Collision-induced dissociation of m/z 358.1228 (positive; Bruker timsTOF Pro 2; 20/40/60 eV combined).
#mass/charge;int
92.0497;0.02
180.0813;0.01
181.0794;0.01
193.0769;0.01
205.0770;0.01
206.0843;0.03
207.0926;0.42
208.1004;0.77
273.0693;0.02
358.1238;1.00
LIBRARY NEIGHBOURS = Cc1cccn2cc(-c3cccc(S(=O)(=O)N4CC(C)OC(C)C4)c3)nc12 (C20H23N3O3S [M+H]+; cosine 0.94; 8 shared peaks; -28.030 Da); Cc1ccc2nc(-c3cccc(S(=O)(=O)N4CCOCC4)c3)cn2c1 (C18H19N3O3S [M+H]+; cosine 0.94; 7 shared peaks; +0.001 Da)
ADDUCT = [M+H]+
FORMULA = C18H19N3O3S
SMILES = Cc1cccn2cc(-c3cccc(S(=O)(=O)N4CCOCC4)c3)nc12
